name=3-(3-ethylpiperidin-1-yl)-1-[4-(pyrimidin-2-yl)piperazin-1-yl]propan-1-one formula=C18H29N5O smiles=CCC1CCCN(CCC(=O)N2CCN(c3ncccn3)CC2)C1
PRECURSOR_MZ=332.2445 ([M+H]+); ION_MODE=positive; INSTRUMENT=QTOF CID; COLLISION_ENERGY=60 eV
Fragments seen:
> 148.088	5
> 126.129	100
> 122.072	2
> 98.097	5
> 97.089	3
> 84.082	7
> 83.086	7
> 83.073	2
> 82.066	4
CCS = 186.3
